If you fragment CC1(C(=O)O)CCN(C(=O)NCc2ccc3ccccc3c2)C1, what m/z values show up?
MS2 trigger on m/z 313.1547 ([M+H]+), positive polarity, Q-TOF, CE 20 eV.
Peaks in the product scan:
84.081;0.12 112.076;0.26 128.071;0.05 130.087;1.00 141.071;0.49 156.066;0.26 185.093;0.08 267.148;0.04 295.142;0.04 313.155;0.50
